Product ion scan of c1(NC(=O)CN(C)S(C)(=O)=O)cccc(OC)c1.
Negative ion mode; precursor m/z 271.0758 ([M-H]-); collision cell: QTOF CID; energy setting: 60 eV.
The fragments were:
n,mass,Abund
1,107.037,100
2,134.023,45
3,134.028,8
4,148.043,7
